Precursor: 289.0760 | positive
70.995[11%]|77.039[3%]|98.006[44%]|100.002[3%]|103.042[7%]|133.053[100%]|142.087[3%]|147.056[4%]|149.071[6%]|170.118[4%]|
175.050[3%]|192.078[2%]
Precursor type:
[M+H]+
Formula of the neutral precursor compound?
C13H12N4O2S
Which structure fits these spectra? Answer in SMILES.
COc1ccc(-c2nnc(NCc3cscn3)o2)cc1
MS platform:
Bruker timsTOF Pro 2
CE:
40 eV
Collision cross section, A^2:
164.1
